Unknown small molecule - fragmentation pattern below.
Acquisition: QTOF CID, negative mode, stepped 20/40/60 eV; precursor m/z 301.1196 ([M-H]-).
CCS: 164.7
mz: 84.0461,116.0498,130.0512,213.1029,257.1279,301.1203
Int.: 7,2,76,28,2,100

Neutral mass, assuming [M-H]-: 301.1196 + 1.0073 = 302.1269 Da.
Only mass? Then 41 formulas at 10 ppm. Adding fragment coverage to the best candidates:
C16H18N2O4 +0.7 ppm, 100%
C9H18N8O2S -1.5 ppm, 100%
C12H14N8O2 +9.6 ppm, 100%
On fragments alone C16H18N2O4 and C12H14N8O2 are a draw. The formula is C16H18N2O4 (+0.7 ppm, RDBE 9).
Key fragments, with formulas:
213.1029 C13H13N2O-, loss of C3H4O3
130.0512 C5H8NO3-, loss of C11H9NO
84.0461 C4H6NO-, loss of C12H11NO3
For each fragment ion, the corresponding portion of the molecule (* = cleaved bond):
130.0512 *N1CCOC(C(=O)O)C1
84.0461 *C1CN(*)CCO1
Structure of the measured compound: 4-[3-(1H-indol-3-yl)propanoyl]morpholine-2-carboxylic acid, C16H18N2O4, O=C(O)C1CN(C(=O)CCc2c[nH]c3ccccc23)CCO1.
